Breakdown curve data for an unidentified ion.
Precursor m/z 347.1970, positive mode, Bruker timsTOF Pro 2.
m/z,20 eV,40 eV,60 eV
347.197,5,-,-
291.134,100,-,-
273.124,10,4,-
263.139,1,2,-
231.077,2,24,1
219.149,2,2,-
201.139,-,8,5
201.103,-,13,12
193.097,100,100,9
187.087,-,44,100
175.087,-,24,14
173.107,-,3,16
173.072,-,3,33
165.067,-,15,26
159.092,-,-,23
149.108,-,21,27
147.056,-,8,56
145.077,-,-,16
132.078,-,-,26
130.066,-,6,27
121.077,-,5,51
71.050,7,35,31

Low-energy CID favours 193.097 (C10H13N2O2+), whereas high-energy CID favours 187.087 (C11H11N2O+).
{"adduct": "[M+H]+", "fragments": "291.134 C15H19N2O4+; 231.077 C12H11N2O3+; 201.103 C12H13N2O+; 193.097 C10H13N2O2+; 187.087 C11H11N2O+; 175.087 C10H11N2O+; 173.107 C11H13N2+; 173.072 C10H9N2O+", "formula": "C19H26N2O4", "smiles": "CC(C)(C)OC(=O)Nc1cccc2c1CCCN2C(=O)C1CCCO1", "name": "tert-butyl N-[1-(oxolane-2-carbonyl)-1,2,3,4-tetrahydroquinolin-5-yl]carbamate"}
